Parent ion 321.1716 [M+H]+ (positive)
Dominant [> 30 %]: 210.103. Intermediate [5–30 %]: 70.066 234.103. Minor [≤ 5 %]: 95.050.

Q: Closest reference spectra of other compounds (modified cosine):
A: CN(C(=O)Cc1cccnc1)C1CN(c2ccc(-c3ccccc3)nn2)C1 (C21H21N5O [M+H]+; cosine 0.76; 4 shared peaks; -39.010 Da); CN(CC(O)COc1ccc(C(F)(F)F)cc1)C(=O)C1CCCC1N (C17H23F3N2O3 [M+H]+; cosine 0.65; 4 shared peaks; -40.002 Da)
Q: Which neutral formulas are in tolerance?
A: C11H22ClFN8 (+1.0 ppm), C19H20N4O (+1.9 ppm), C15H25FO6 (+2.5 ppm), C8H22F2N6O5 (+7.3 ppm); 30 CHNOPSFCl formulas within 10 ppm
Q: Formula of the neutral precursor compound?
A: C19H20N4O
Q: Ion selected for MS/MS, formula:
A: C19H21N4O+
Q: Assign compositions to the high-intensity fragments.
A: 234.103 C15H12N3+, 210.103 C13H12N3+, 70.066 C4H8N+
Q: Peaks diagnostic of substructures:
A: 70.066 = pyrrolinium (proline/pyrrolidine immonium)
Q: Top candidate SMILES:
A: O=C(CC1CCCN1)Nc1ccccc1-c1nc2ccccc2[nH]1
Q: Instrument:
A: Bruker timsTOF Pro 2
Q: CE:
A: 40 eV
Q: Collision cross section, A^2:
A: 182.6
